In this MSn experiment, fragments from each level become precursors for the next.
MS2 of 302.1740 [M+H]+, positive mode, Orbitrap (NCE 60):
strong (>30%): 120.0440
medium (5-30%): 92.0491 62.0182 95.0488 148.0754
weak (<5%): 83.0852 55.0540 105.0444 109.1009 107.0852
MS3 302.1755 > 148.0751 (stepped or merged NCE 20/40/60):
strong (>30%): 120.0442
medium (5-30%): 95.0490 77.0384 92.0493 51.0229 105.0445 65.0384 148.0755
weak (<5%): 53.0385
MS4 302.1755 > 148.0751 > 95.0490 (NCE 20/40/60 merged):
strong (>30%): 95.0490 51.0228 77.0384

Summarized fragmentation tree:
C18H24NO3+ -(C9H14O2)-> C9H10NO+ -(C3H3N)-> C6H7O+
Formula: C18H23NO3
Smiles: CCN(C(=O)C12CCC(C)(C(=O)O1)C2(C)C)c1ccccc1
